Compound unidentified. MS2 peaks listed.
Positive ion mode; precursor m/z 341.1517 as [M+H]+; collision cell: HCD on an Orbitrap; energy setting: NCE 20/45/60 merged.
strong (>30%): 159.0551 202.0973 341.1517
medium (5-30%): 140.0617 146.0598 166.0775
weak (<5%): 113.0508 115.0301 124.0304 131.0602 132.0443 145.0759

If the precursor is [M+H]+, then M = 341.1517 - 1.0073 = 340.1444 Da.
Taking C17H17FN6O from the 29 candidates at 5 ppm (-1.1 ppm error, RDBE 12).
Fragments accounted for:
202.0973 C11H12N3O+, loss of C6H6FN3
166.0775 C8H9FN3+, loss of C9H9N3O
159.0551 C9H7N2O+, loss of C8H11FN4
140.0617 C6H7FN3+, loss of C11H11N3O
131.0602 C8H7N2+, loss of C9H11FN4O
Cleaved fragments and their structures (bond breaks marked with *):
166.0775 *CCN(CC*)c1ncc(F)cn1
159.0551 *c1nc2ccccc2c(=O)n1C
With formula C17H17FN6O, the structure that explains the spectrum is Cn1c(N2CCN(c3ncc(F)cn3)CC2)nc2ccccc2c1=O.
